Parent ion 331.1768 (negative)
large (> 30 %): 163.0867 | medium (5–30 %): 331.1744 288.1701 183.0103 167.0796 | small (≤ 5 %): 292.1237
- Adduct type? [M-H]-
- State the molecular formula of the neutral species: C17H24N4O3
- Assign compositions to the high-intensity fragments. 288.1701 C16H22N3O2-; 167.0796 C8H11N2O2-; 163.0867 C9H11N2O-
- What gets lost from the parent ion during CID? CHNO (isocyanic acid) to 288.1701
- Does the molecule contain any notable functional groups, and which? amide; pyridine; piperidine
- Identify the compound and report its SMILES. Cc1nc(C(=O)N(C)C)ccc1C(=O)N1CCC(C)CC1C(N)=O
- Instrument: Bruker timsTOF Pro 2
- Energy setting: 20/40/60 eV combined
- CCS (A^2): 186.3
